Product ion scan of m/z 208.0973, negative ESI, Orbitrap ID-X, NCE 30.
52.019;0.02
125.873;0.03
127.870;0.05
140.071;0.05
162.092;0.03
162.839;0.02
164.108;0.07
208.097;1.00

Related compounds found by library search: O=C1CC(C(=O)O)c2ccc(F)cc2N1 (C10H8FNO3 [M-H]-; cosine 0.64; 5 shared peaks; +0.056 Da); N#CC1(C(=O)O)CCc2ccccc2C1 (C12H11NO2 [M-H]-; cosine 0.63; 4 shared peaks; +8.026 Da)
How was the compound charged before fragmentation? [M-H]-
Possible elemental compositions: C6H16ClN5O (+1.1 ppm), C9H17F2NS (-1.9 ppm), C5H16N5O2P (+2.0 ppm), C11H15NO3 (-3.0 ppm)
Top-ranked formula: C11H15NO3
Fragment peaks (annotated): 164.108 C10H14NO-; 162.092 C10H12NO-; 140.071 C7H10NO2-
Contained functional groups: carboxylic acid; amide; piperidine; pyrrolidine
What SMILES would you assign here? O=C(O)C1C2CCC(C2)N1C(=O)C1CC1
